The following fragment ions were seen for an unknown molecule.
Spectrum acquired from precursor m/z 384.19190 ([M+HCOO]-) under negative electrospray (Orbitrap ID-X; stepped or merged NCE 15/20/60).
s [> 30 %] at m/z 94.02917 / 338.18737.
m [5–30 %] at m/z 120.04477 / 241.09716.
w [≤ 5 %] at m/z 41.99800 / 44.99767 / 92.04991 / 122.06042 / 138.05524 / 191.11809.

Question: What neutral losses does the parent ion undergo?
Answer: CH2O2 (formic acid from the adduct) to 338.18737
Question: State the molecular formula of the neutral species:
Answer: C20H25N3O2
Question: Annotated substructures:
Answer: amide; tertiary amine; benzene ring; pyridine; pyrrolidine
Question: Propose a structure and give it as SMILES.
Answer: c1c(C(=O)Nc2ccc(CC)cc2)ccc(=O)n1CCN1CCCC1
Question: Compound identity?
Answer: N-(4-ETHYLPHENYL)-6-OXO-1-[2-(PYRROLIDIN-1-YL)ETHYL]-1,6-DIHYDROPYRIDINE-3-CARBOXAMIDE
